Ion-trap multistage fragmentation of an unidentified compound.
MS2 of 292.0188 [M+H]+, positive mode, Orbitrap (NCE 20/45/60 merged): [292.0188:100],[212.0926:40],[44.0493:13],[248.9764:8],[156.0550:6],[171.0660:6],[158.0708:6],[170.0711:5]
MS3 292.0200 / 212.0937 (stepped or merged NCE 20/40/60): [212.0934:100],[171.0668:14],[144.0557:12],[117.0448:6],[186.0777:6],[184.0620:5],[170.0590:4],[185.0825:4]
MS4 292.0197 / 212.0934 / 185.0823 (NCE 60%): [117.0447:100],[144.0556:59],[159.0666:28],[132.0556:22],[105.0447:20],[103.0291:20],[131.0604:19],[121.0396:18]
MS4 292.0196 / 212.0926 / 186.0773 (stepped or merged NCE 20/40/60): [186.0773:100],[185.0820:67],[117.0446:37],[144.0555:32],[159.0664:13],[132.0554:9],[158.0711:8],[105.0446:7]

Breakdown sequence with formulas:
C11H11BrN5+, minus BrH gives C11H10N5+, minus CHN gives C10H9N4+
C11H11BrN5+, minus BrH gives C11H10N5+, minus C2H2 gives C9H8N5+
Question: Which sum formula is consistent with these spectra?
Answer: C11H10BrN5
Question: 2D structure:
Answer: Brc1c(NC2=NCCN2)ccc2nccnc12
Question: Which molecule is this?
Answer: brimonidine
